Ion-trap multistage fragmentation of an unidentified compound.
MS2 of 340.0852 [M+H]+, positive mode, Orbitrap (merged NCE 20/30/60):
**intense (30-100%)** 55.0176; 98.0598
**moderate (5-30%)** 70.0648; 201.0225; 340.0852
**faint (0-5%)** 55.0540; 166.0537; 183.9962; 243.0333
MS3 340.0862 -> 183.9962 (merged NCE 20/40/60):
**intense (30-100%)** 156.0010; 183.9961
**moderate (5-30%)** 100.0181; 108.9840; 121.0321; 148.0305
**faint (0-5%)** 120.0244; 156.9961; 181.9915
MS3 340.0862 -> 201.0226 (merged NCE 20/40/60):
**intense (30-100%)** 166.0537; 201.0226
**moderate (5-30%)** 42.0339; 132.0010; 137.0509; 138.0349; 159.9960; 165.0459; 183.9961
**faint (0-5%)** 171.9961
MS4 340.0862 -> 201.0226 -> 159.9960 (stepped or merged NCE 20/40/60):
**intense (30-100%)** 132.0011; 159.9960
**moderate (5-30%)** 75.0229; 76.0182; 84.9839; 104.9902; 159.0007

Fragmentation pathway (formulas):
C15H16ClFN3O3+ -(C7H9NO2)-> C8H7ClFN2O+ -(C2H3N)-> C6H4ClFNO+
Question: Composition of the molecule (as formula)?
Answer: C15H15ClFN3O3
Question: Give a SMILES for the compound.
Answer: O=C1CCCC(Cc2nc(COc3ccc(Cl)c(F)c3)no2)N1
